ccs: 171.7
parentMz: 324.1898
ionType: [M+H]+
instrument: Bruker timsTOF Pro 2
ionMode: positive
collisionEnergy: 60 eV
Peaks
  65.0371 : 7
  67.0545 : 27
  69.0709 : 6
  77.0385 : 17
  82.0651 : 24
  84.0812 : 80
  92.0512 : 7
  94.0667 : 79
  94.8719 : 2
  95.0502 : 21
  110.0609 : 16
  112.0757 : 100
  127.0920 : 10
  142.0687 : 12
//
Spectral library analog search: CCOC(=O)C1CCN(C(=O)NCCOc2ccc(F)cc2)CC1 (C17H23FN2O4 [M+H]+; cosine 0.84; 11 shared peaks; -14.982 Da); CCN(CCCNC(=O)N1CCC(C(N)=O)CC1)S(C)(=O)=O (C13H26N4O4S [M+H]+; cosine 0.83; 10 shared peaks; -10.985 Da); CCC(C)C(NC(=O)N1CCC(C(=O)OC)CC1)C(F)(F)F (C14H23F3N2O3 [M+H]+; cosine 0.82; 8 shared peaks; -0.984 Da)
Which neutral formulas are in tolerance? C14H24F3N3O2 (+1.4 ppm), C17H26FN3S (-1.9 ppm), C10H26N7O3P (-2.9 ppm), C17H23F2N3O (+5.0 ppm), C13H30N3O2PS (+8.9 ppm); 24 CHNOPSFCl formulas within 10 ppm
Top-ranked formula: C14H24F3N3O2
Give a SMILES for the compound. CC(C)(C)CC(NC(=O)N1CCC(C(N)=O)CC1)C(F)(F)F
